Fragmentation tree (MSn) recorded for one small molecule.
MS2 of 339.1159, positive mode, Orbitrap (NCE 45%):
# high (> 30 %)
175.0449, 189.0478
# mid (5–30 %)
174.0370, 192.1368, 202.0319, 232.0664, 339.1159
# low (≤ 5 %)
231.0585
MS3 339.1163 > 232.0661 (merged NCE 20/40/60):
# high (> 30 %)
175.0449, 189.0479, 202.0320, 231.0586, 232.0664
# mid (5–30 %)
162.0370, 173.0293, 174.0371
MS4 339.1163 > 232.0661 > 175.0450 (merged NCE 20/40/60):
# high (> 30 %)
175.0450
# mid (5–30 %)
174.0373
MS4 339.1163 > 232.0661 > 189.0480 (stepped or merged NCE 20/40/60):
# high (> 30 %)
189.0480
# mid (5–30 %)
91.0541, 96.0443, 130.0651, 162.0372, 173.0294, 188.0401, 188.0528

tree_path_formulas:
C19H19N2O2S+ -(C7H7O)-> C12H12N2OS+ -(C2H3NO)-> C10H9NS+
C19H19N2O2S+ -(C7H7O)-> C12H12N2OS+ -(C2H3O)-> C10H9N2S+
Ion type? [M+H]+. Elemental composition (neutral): C19H18N2O2S. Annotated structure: Cc1ccccc1OCC(=O)NCc1cncc(-c2ccsc2)c1.
